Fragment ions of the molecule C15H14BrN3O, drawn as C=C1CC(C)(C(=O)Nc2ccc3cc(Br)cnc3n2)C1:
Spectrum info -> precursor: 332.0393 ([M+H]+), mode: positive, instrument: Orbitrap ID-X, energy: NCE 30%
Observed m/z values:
332.0393(11) "C15H15BrN3O+"
304.0446(4) "C14H15BrN3+"
292.0085(2) "C12H11BrN3O+"
287.0180(5)
259.9817(2) "C11H7BrN3+"
249.9611(43) "C9H5BrN3O+"
224.9661(4)
223.9819(20) "C8H7BrN3+"
109.0647(23) "C7H9O+"
108.0807(5) "C7H10N+"
81.0697(100) "C6H9+"
79.0541(19) "C6H7+"
